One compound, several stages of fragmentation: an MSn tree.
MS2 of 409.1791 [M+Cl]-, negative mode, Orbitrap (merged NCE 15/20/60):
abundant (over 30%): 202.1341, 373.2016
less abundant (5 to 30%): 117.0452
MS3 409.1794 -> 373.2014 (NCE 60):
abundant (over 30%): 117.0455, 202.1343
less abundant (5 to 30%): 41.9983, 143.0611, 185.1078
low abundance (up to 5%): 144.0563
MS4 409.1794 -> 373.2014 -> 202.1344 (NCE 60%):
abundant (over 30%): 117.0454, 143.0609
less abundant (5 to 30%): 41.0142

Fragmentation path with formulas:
C23H26ClN4O- -(ClH)-> C23H25N4O- -(C11H9NO)-> C12H16N3-
{"formula": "C23H26N4O", "class": "Organoheterocyclic compounds / Indoles and derivatives", "smiles": "CC(C)CC(NC(=O)Cc1cn(C)c2ccccc12)c1nc2ccccc2[nH]1"}
